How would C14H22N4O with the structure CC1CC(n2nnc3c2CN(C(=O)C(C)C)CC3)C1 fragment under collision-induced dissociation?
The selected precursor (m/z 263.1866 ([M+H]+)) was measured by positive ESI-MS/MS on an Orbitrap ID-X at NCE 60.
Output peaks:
intermediate:
43.0543, 53.0386, 70.0652, 88.0758, 68.0495, 82.0526
dominant:
41.0387, 80.0495, 97.0762, 69.0699, 56.0495
